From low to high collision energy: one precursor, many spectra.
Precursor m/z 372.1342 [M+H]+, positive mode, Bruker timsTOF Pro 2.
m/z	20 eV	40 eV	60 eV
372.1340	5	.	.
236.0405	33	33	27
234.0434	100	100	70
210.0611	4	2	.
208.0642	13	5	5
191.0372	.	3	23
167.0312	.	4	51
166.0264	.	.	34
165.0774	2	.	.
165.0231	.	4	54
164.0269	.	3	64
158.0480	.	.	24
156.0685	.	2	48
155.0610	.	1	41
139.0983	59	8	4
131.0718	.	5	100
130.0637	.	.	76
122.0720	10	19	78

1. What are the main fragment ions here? 234.0434 C11H9ClN3O+, 208.0642 C10H11ClN3+, 191.0372 C10H8ClN2+, 156.0685 C10H8N2+, 155.0610 C10H7N2+, 139.0983 C6H11N4+, 122.0720 C6H8N3+
2. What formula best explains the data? C17H18ClN7O
3. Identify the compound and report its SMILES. Cc1cc(NC(=O)NCCNc2cnccn2)nn1-c1ccccc1Cl
